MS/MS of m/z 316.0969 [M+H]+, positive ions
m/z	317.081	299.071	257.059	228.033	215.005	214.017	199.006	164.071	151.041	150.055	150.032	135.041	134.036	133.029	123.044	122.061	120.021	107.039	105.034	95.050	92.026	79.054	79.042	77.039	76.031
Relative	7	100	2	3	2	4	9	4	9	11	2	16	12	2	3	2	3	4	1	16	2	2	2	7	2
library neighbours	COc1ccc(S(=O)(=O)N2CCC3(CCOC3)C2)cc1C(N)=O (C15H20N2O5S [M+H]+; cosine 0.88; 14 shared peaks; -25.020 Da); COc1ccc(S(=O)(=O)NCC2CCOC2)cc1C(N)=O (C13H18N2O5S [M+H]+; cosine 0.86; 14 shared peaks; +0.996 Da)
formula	C12H17N3O5S
smiles	CNC(=O)CN(C)S(=O)(=O)c1ccc(OC)c(C(N)=O)c1
instrument	Bruker timsTOF Pro 2
collision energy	stepped 20/40/60 eV
ccs	167.1
